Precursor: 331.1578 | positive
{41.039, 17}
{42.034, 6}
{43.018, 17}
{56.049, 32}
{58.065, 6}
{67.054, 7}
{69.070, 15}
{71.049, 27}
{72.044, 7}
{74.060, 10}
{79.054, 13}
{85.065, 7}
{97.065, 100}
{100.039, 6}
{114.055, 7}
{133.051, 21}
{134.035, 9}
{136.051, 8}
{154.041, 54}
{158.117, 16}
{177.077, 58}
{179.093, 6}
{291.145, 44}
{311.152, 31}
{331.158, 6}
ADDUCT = [M+H]+
NEUTRAL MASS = 330.1503
FORMULA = C14H20F2N4O3
FRAGMENTS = 311.152 C14H20FN4O3+; 291.145 C14H19N4O3+; 177.077 C8H9N4O+; 154.041 C6H5FN3O+; 133.051 C6H5N4+; 97.065 C6H9O+; 71.049 C4H7O+; 56.049 C3H6N+
RDBE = 6
SMILES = Cn1ncc(NC(=O)N2CCOC(C3CCCO3)C2)c1C(F)F
INSTRUMENT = Orbitrap ID-X, MSn scans merged into one pseudo-MS2
COLLISION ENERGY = stepped or merged NCE 20/30/40/60
